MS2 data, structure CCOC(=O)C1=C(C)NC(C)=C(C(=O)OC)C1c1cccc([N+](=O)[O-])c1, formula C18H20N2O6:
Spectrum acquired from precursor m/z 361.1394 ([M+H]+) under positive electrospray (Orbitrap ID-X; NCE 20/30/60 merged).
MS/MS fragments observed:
│ m/z (Th) │ abundance % │
│ 67.0175 │ 9.8 │
│ 99.0437 │ 7.2 │
│ 180.0805 │ 8.1 │
│ 209.0831 │ 11.3 │
│ 210.0908 │ 9.7 │
│ 226.0859 │ 9.5 │
│ 233.0358 │ 7.4 │
│ 255.0764 │ 10.7 │
│ 283.0711 │ 11.3 │
│ 315.0974 │ 100.0 │
│ 329.1130 │ 72.7 │
